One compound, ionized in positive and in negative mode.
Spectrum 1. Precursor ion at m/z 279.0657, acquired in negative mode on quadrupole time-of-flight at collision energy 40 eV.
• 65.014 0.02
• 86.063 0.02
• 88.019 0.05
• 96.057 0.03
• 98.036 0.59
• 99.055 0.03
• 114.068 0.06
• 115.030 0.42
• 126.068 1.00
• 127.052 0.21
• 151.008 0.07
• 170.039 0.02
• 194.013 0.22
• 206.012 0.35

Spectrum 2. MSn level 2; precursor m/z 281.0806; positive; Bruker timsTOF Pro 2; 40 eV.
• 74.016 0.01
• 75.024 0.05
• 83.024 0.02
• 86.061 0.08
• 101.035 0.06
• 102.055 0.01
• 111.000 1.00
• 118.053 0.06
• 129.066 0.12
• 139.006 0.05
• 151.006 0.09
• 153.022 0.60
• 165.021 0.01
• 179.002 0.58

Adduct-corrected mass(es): 280.0730 from 279.0657 as [M-H]-; 280.0733 from 281.0806 as [M+H]+.
{"formula": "C12H13ClN4O2", "fragments": "from the [M+H]+ precursor, 179.002 C8H4ClN2O+; 153.022 C7H6ClN2+; 151.006 C7H4ClN2+; 111.000 C6H4Cl+; 86.061 C4H8NO+", "smiles": "CCNC(=O)CNc1nc(-c2cccc(Cl)c2)no1", "name": "2-{[3-(3-chlorophenyl)-1,2,4-oxadiazol-5-yl]amino}-N-ethylacetamide"}
